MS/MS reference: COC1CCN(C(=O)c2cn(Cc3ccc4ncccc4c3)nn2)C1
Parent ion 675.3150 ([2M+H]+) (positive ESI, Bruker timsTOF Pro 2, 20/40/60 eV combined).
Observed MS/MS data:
{338.162 1.00 | 310.155 0.07 | 211.087 0.12 | 209.071 0.14 | 142.066 0.48 | 128.071 0.07 | 100.040 0.06}
CCS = 245.5
